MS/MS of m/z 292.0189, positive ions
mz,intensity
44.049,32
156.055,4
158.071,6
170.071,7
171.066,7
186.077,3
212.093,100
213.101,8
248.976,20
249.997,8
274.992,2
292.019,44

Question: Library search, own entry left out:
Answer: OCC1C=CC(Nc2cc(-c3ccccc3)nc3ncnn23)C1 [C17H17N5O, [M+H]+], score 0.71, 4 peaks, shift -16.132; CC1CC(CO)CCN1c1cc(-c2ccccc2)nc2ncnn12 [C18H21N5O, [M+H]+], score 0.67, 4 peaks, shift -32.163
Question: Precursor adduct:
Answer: [M+H]+
Question: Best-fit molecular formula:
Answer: C11H10BrN5
Question: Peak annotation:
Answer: 248.976 C9H6BrN4+; 213.101 C11H11N5+; 212.093 C11H10N5+; 186.077 C9H8N5+; 171.066 C9H7N4+; 44.049 C2H6N+
Question: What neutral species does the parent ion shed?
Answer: Br (a bromine radical) to 213.101; BrH (hydrogen bromide) to 212.093
Question: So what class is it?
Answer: Diazanaphthalenes / Benzodiazines
Question: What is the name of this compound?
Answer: brimonidine
Question: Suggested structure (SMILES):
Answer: c12nccnc1ccc(NC1=NCCN1)c2Br
Question: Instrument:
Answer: Orbitrap ID-X
Question: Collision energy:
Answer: NCE 45%
